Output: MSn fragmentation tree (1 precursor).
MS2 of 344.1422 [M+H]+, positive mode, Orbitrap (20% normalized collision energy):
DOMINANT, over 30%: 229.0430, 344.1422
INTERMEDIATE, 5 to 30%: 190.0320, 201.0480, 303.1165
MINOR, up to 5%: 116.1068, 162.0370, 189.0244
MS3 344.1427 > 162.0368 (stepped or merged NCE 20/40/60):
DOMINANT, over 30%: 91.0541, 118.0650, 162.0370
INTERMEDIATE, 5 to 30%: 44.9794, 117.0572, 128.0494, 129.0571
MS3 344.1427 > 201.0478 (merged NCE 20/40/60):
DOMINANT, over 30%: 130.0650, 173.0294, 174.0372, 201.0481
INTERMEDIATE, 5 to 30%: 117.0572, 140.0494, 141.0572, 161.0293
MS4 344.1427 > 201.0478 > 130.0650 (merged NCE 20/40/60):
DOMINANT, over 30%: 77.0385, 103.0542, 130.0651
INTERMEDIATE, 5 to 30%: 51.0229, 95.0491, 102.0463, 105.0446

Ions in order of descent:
C18H22N3O2S+ -(C9H14N2O2)-> C9H8NS+
C18H22N3O2S+ -(C7H13NO2)-> C11H9N2S+ -(C2HNS)-> C9H8N+
Question: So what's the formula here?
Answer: C18H21N3O2S
Question: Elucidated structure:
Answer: CC1CN(C(=O)Cn2cc(SCC#N)c3ccccc32)CC(C)O1
